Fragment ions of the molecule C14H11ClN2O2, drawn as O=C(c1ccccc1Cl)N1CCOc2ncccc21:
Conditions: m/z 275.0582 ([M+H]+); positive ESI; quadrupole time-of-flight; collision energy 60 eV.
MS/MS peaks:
strong (>30%): 111.000 [C6H4Cl+] 75.023 [C6H3+]
medium (5-30%): 138.995 [C7H4ClO+] 74.015 [C6H2+]
weak (<5%): 139.007 109.052 95.037 94.029 [C5H4NO+] 80.049 [C5H6N+]
CCS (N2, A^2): 156.1
